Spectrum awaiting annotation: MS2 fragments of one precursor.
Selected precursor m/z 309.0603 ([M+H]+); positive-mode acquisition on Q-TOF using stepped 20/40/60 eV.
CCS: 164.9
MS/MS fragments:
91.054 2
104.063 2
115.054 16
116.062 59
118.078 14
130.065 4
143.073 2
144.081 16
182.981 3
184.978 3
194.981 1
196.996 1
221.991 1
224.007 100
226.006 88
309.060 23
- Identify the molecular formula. C14H17BrN2O
- SMILES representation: O=C(CN1CCc2c(Br)cccc2C1)NC1CC1
- So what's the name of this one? 2-(5-bromo-1,2,3,4-tetrahydroisoquinolin-2-yl)-N-cyclopropylacetamide
